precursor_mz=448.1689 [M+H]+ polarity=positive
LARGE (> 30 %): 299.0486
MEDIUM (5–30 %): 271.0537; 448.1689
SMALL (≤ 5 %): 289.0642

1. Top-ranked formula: C25H25N3O3S
2. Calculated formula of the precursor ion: C25H26N3O3S+
3. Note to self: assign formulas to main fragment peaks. 299.0486 C15H11N2O3S+, 271.0537 C14H11N2O2S+
4. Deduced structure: O=C(Cn1cnc2scc(-c3ccc(OC)cc3)c2c1=O)Nc1c(CC)cccc1CC
5. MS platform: Orbitrap ID-X
6. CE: NCE 20%
